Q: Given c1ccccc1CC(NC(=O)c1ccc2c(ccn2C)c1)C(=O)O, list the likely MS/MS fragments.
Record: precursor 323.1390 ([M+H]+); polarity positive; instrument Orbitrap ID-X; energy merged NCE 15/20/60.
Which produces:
ABUNDANT:
158.060 [C10H8NO+]
LESS ABUNDANT:
130.065 [C9H8N+]; 148.075 [C9H10NO+]
LOW ABUNDANCE:
103.054 [C8H7+]
